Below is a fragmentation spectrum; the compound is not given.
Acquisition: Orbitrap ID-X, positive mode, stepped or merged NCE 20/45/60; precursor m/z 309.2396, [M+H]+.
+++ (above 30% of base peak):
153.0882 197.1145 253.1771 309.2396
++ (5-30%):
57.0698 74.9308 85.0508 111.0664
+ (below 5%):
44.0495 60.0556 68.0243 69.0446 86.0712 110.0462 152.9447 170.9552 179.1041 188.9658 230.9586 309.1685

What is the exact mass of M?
308.2325
Molecular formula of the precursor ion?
C15H29N6O+
Which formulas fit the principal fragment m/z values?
253.1771 C11H21N6O+; 197.1145 C7H13N6O+; 57.0698 C4H9+
What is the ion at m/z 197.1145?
C7H13N6O+
Losses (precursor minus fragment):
C4H8 (butene) to 253.1771
Which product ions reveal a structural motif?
57.0698 = butyl cation
Best-fit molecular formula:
C15H28N6O
Sum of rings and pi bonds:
5
Substructure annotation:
morpholine
Assigned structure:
CCC(C)Nc1nc(NC(C)(C)C)nc(N2CCOCC2)n1
